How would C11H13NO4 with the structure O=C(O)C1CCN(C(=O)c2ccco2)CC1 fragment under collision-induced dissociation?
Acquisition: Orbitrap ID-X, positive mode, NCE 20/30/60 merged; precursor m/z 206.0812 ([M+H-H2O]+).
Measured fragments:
major (30-100%): m/z 44.0493 [C2H6N+], 160.0754 [C10H10NO+], 206.0811 [C11H12NO3+]
moderate (5-30%): m/z 79.0540 [C6H7+], 91.0540, 95.0124 [C5H3O2+], 103.0539
minor (0-5%): m/z 145.0520 [C9H7NO+]
